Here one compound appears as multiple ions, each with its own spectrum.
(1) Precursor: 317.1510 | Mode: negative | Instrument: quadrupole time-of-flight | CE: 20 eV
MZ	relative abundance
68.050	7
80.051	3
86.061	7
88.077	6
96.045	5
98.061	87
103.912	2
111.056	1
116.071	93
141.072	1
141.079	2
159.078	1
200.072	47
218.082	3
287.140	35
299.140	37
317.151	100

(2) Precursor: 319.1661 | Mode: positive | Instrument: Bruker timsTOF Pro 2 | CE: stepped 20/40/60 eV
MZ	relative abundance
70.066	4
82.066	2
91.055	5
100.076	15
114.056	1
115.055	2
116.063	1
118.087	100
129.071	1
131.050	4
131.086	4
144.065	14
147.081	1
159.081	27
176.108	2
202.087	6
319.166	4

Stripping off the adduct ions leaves 318.1583 from 317.1510 as [M-H]-, 318.1588 from 319.1661 as [M+H]+.
formula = C17H22N2O4
fragments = from the [M-H]- precursor, 299.140 C17H19N2O3-, 287.140 C16H19N2O3-, 200.072 C12H10NO2-, 116.071 C5H10NO2-, 98.061 C5H8NO-
smiles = C(CNC(=O)N1CCOCC1CO)c1c(C)oc2ccccc12
name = (3R)-3-(hydroxymethyl)-N-[2-(2-methyl-1-benzofuran-3-yl)ethyl]morpholine-4-carboxamide
